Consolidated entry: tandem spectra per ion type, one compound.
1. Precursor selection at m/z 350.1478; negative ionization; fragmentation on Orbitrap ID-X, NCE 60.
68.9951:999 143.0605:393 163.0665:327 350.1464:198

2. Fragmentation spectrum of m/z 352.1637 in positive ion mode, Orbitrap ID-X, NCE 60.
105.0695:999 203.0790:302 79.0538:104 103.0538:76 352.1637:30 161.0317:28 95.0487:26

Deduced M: 351.1551 from 350.1478 as [M-H]-, 351.1564 from 352.1637 as [M+H]+.
- Elemental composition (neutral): C18H20F3N3O
- Which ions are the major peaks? from the [M-H]- precursor, 163.0665 C9H8FN2-, 143.0605 C9H7N2-, 68.9951 CF3-
- Annotation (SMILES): O=C(Cn1nc(C(F)(F)F)c2c1CCCC2)NCCc1ccccc1
